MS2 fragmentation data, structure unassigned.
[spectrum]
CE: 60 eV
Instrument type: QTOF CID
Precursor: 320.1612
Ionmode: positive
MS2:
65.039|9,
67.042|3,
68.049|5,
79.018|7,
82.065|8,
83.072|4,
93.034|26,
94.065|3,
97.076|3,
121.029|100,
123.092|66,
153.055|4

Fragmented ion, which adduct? [M+H]+
Candidate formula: C16H21N3O4
Common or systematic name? methyl 5-{[2-(3,5-dimethyl-1H-pyrazol-4-yl)propanamido]methyl}-2-methylfuran-3-carboxylate
Connectivity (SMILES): COC(=O)c1cc(CNC(=O)C(C)c2c(C)n[nH]c2C)oc1C
